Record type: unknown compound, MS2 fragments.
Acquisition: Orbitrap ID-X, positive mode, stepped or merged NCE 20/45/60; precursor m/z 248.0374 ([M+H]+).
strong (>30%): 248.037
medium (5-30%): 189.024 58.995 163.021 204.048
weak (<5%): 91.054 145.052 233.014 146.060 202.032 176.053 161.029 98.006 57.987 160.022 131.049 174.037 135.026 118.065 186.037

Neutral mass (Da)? 247.0303
MolecularFormula: C12H9NO3S
What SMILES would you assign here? O=C(O)c1cnc(-c2ccc3c(c2)CCO3)s1
